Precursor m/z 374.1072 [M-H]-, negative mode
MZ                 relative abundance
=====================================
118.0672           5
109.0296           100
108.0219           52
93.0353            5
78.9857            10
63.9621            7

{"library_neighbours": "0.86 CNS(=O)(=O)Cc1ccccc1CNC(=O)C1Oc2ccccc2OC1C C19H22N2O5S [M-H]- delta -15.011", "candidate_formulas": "C9H17ClF3N9O2 (-0.3 ppm), C16H23Cl2F4N (+0.3 ppm), C19H21NO5S (+1.2 ppm), C11H17N7O8 (+1.6 ppm), C13H21ClF3N3O4 (-7.4 ppm); 104 CHNOPSFCl formulas within 10 ppm", "formula": "C19H21NO5S", "fragments": "118.0672 C8H8N-; 109.0296 C6H5O2-; 108.0219 C6H4O2-; 93.0353 C6H5O-; 78.9857 CH3O2S-; 63.9621 O2S-", "smiles": "CC1Oc2ccccc2OC1C(=O)NCc1ccc(CS(C)(=O)=O)cc1", "name": "N-{[4-(methanesulfonylmethyl)phenyl]methyl}-3-methyl-2,3-dihydro-1,4-benzodioxine-2-carboxamide", "instrument": "Bruker timsTOF Pro 2", "collision_energy": "60 eV", "ccs": "196.4"}
